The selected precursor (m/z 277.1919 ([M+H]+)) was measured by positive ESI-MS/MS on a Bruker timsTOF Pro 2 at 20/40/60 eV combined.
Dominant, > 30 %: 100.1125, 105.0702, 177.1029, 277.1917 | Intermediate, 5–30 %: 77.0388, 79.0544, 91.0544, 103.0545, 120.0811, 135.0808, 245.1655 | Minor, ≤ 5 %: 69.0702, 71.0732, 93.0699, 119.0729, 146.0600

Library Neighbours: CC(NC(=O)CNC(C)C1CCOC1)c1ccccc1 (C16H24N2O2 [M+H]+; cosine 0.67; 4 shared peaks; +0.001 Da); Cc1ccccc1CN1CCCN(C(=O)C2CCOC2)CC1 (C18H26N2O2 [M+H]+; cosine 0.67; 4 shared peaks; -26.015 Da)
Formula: C16H24N2O2
Smiles: c1ccc(CNC(=O)N(C)C(C)C2CC2)cc1COC
Name: 3-(1-cyclopropylethyl)-1-{[3-(methoxymethyl)phenyl]methyl}-3-methylurea
